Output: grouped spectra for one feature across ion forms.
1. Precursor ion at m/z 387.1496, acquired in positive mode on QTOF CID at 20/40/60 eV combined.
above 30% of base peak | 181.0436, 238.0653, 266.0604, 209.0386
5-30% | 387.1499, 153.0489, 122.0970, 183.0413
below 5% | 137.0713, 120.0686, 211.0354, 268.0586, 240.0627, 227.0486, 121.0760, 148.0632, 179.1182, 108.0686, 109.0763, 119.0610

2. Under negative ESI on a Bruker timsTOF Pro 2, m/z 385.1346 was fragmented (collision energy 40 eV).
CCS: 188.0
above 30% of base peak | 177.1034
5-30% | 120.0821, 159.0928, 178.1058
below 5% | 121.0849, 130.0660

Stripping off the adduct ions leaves 386.1423 from 387.1496 as [M+H]+; 386.1419 from 385.1346 as [M-H]-.
- What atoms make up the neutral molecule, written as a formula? C19H22N4O3S
- Interpreted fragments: from the [M-H]- precursor, 177.1034 C10H13N2O-, 159.0928 C10H11N2-, 120.0821 C8H10N-
- Identify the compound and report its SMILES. CCc1ccccc1NC(=O)CNC(=O)Cc1csc(N2CCCC2=O)n1
